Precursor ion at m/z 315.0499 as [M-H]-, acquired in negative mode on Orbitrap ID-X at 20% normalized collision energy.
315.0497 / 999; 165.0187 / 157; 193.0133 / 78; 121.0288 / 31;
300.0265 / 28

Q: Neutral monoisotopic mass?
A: 316.0583
Q: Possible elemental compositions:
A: C14H18Cl2N2S (+1.3 ppm), C13H12N6S2 (+2.2 ppm), C12H14ClFN4OS (+3.4 ppm), C16H12O7 (-3.6 ppm), C11H16Cl2F2N2O2 (+4.7 ppm); 43 CHNOPSFCl formulas within 5 ppm
Q: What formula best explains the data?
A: C16H12O7
Q: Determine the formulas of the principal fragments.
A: 193.0133 C9H5O5-; 165.0187 C8H5O4-
Q: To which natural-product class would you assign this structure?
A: Shikimates and Phenylpropanoids / Flavonoids / Flavonols
Q: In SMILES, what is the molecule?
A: Oc1cc(-c2oc3cc(OC)cc(O)c3c(=O)c2O)ccc1O
Q: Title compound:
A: Rhamnetin
Q: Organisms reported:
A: Vellozia streptophylla, Chromolaena odorata, Vitis vinifera, Rhamnus cathartica and others
